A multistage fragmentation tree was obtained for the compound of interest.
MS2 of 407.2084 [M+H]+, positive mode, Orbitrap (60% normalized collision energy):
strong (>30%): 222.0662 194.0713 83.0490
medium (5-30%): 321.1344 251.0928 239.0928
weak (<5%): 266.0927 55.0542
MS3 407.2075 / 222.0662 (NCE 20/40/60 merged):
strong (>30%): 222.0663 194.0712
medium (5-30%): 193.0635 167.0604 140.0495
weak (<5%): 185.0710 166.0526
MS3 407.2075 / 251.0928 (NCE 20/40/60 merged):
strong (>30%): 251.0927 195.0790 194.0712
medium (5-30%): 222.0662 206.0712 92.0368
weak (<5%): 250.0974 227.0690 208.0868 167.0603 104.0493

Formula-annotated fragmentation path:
C23H27N4O3+, minus C10H19NO2 gives C13H8N3O+
C23H27N4O3+, minus C9H16O2 gives C14H11N4O+
Give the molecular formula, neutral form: C23H26N4O3
Structure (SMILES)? CC(C)n1c(-c2cccc(C(=O)N3CCC4(CC3)OCCO4)c2)nc2cccnc21
